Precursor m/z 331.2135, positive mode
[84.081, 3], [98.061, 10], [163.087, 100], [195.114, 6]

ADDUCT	[M+H]+
FORMULA	C18H26N4O2
FRAGMENTS	195.114 C10H15N2O2+, 163.087 C9H11N2O+, 98.061 C5H8NO+
SMILES	n1(C)nc2c(c1C(=O)N1CCC(C(=O)N3CCCC3)C1)CCCC2
INSTRUMENT	Bruker timsTOF Pro 2
COLLISION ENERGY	40 eV
CCS	181.4
